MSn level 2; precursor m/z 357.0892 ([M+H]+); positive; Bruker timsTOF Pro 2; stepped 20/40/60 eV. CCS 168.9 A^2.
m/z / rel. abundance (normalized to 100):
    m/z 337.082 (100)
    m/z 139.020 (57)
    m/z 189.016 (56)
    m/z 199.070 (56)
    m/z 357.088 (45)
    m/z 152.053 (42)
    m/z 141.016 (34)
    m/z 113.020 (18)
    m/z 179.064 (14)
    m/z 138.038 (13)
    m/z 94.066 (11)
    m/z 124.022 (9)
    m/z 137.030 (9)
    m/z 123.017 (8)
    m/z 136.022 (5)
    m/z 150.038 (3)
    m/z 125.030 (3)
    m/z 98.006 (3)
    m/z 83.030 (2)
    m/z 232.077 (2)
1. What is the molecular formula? C16H15F3N2O2S
2. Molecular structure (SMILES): O=C(c1c(F)cccc1OC(F)F)N1CCC(c2nccs2)CC1
